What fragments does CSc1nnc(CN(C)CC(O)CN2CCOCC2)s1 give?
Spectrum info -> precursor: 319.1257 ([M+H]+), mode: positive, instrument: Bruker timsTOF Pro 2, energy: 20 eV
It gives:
100.0764[0.590] <C5H10NO+>
102.0923[0.050] <C5H12NO+>
144.1027[0.129] <C7H14NO2+>
187.1448[1.000] <C9H19N2O2+>
232.0567[0.057] <C8H14N3OS2+>
319.1262[0.931] <C12H23N4O2S2+>
